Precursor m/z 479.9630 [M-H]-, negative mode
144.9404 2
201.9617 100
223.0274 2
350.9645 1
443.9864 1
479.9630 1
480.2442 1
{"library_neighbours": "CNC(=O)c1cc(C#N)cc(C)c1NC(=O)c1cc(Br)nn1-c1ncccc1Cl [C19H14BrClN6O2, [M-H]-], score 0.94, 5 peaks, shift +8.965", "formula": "C18H14BrCl2N5O2", "precursor_ion": "C18H13BrCl2N5O2-", "name": "Chlorantraniliprole", "smiles": "CNC(=O)c1cc(Cl)cc(C)c1NC(=O)c1cc(Br)nn1-c1ncccc1Cl", "instrument": "Orbitrap ID-X", "collision_energy": "NCE 15"}
